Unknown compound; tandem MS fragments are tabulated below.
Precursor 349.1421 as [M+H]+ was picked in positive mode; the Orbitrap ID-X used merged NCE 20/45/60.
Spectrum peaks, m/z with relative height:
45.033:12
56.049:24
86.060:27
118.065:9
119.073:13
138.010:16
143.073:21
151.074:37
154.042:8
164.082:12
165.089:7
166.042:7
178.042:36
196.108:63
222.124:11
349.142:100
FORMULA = C17H21ClN4O2
SMILES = COCc1nc(OC)cc(N2CCN(c3cccc(Cl)c3)CC2)n1
